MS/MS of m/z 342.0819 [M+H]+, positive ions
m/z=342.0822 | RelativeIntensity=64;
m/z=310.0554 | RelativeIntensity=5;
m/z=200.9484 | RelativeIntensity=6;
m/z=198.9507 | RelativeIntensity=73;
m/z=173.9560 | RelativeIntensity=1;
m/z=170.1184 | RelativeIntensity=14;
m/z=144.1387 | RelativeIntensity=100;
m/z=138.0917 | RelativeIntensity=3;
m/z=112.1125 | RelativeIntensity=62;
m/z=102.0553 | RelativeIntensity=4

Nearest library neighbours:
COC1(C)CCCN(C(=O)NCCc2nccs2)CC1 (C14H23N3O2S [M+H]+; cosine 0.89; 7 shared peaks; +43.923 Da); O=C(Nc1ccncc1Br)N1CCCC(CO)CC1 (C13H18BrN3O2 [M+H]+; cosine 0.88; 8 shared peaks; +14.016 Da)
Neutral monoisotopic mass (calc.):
341.0739
Which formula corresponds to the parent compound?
C14H20BrN3O2
State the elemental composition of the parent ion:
C14H21BrN3O2+
Assigned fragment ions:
310.0554 C13H17BrN3O+, 198.9507 C6H4BrN2O+, 170.1184 C9H16NO2+, 144.1387 C8H18NO+, 112.1125 C7H14N+
Substructure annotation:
methoxy, urea, pyridine, aryl bromide
SMILES:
COC1(C)CCCN(C(=O)Nc2ccncc2Br)CC1
MS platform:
Bruker timsTOF Pro 2
Energy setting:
20 eV
Collision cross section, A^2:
170.4
